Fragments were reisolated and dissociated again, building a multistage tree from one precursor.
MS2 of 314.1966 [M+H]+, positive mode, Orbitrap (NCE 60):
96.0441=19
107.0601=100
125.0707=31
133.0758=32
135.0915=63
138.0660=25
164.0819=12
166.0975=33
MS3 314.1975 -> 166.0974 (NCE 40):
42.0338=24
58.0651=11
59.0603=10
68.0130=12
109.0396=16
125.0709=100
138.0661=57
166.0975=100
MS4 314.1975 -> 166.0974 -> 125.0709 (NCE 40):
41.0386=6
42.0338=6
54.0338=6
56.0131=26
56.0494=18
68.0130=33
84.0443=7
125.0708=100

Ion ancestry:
C17H24N5O+ -(C9H12N2)-> C8H12N3O+ -(C2H3N)-> C6H9N2O+
- Elemental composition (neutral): C17H23N5O
- Give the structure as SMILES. c1(N2CCCN(c3ccccn3)CC2)cc(OCC)nc(C)n1
